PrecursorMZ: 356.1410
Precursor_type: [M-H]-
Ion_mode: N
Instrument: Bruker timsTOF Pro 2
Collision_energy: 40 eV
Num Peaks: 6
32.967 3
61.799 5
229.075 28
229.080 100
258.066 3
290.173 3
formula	C19H20FN3O3
smiles	NC(=O)CCCCC(=O)Nc1cccc(C(=O)Nc2cccc(F)c2)c1
